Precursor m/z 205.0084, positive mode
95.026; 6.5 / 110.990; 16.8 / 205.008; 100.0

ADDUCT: [M+H]+
NEUTRAL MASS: 204.0010
FORMULA: C7H9O3PS
FRAGMENTS: 110.990 C5H3OS+
SMILES: CP(C)(=O)c1ccc(C(=O)O)s1
INSTRUMENT: Orbitrap ID-X
COLLISION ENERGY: NCE 20
